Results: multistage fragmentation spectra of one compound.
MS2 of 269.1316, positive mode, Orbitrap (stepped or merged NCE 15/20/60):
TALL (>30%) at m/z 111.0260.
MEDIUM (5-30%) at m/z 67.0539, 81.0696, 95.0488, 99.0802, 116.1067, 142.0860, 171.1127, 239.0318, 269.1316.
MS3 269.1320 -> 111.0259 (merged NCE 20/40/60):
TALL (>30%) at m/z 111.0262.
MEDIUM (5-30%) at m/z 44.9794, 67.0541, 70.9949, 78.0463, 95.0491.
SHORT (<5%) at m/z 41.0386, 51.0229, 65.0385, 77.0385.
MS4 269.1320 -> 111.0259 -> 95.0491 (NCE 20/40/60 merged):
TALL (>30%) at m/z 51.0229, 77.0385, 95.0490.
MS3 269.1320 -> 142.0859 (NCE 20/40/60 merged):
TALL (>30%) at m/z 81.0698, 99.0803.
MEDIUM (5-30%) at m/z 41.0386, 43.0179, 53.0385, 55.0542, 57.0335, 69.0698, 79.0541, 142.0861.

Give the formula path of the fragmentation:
C13H21N2O2S+ -(C7H14N2O2)-> C6H7S+
C13H21N2O2S+ -(C6H9NS)-> C7H12NO2+
Which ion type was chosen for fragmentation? [M+H]+. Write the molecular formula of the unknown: C13H20N2O2S. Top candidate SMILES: Cc1ccsc1CNC(=O)NCC1CCOCC1.
